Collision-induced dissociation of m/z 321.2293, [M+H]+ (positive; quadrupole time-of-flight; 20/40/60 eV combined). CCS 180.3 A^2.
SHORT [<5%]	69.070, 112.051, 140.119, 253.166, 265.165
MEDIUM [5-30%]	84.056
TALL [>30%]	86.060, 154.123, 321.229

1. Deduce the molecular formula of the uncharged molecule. C17H28N4O2
2. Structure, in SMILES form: N1(C2CCCC2)CCOCC1C(=O)Nc1cnn(C(C)(C)C)c1
